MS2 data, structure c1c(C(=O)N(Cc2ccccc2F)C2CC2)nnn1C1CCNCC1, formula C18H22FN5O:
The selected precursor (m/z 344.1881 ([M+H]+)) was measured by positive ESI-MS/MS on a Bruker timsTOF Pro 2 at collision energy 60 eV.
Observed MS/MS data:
HIGH (over 30%): 109.0457 [C7H6F+]. MID (5 to 30%): 84.0822 [C5H10N+]; 83.0304; 82.0664 [C5H8N+]. LOW (up to 5%): 136.0560 [C8H7FN+]; 89.0394.
